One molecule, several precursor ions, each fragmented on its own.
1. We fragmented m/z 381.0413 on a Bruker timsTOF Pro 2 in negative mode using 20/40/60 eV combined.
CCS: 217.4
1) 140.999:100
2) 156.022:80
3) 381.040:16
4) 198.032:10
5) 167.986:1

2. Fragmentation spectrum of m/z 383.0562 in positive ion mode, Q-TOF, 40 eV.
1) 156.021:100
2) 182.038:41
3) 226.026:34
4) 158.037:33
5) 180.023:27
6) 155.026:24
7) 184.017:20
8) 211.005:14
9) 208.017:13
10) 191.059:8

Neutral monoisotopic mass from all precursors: 382.0486 from 381.0413 as [M-H]-; 382.0489 from 383.0562 as [M+H]+.
Q: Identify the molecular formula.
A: C17H16Cl2N2O4
Q: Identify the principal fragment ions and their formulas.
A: from the [M-H]- precursor, 198.032 C9H9ClNO2-, 156.022 C7H7ClNO-
Q: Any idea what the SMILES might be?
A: COc1ccc(NC(=O)CC(=O)Nc2ccc(OC)c(Cl)c2)cc1Cl
